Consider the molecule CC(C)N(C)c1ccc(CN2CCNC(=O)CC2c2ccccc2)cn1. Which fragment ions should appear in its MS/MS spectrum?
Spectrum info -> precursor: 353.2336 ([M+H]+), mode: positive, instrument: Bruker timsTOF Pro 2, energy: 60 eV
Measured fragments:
<mzs>80.0497 92.0498 93.0576 94.0654 105.0452 106.0521 121.0766 163.1234</mzs>
<intensities>3 3 13 14 5 2 100 9</intensities>
<label>"C5H6N+" "C6H6N+" "C6H7N+" "C6H8N+" "C6H5N2+" "C6H6N2+" "C7H9N2+" "C10H15N2+"</label>
CCS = 190.4
